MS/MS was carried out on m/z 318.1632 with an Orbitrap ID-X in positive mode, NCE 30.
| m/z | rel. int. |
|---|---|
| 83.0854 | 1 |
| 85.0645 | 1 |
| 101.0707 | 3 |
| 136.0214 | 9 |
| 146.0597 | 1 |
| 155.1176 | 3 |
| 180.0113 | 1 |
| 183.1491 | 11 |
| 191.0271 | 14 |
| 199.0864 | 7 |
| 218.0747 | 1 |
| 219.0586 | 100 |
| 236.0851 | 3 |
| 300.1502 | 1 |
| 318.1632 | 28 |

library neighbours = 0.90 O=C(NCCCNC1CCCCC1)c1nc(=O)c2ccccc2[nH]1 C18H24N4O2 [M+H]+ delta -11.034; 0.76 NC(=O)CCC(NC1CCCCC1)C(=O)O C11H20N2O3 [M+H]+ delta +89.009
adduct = [M+H]+
formula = C17H23N3OS
fragments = 219.0586 C11H11N2OS+, 191.0271 C9H7N2OS+, 183.1491 C10H19N2O+, 136.0214 C7H6NS+
groups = amide; secondary amine; benzene ring; thiazole
smiles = O=C(NCCCNC1CCCCC1)c1nc2ccccc2s1
